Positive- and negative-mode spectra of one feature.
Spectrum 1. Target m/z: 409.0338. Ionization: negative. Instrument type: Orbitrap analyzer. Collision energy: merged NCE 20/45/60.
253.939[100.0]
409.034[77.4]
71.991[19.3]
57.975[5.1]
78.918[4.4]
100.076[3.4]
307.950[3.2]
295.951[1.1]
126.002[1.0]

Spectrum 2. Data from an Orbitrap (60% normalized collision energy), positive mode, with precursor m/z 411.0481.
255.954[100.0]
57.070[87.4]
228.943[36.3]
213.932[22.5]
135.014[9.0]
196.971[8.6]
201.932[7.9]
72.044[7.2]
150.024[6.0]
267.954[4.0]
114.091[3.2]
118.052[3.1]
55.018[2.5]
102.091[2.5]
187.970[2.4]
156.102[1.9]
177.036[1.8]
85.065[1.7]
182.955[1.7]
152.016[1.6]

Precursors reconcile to 410.0411 from 409.0338 as [M-H]-; 410.0408 from 411.0481 as [M+H]+.
FORMULA: C16H19BrN4O2S
FRAGMENTS: from the [M-H]- precursor, 307.950 C11H7BrN3OS-; 253.939 C8H5BrN3S-; 100.076 C5H10NO-; 78.918 Br-
SMILES: CC(C)(C)C(=O)NCCC(=O)Nc1nc(-c2ccc(Br)cn2)cs1
